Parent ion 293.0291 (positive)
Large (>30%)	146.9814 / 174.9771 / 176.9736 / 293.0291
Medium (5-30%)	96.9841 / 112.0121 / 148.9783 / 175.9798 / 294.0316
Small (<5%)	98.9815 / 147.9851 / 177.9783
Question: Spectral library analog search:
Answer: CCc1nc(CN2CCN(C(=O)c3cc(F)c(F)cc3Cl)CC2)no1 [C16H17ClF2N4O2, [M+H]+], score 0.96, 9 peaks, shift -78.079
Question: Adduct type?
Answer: [M+H]+
Question: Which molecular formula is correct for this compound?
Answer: C14H7ClF2N2O
Question: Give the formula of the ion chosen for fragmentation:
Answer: C14H8ClF2N2O+
Question: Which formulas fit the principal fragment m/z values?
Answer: 174.9771 C7H2ClF2O+; 146.9814 C6H2ClF2+; 112.0121 C6H2F2+
Question: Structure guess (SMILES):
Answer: N#Cc1ccc(NC(=O)c2cc(F)c(F)cc2Cl)cc1
Question: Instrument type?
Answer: Bruker timsTOF Pro 2
Question: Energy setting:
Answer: stepped 20/40/60 eV
Question: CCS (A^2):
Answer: 163.2
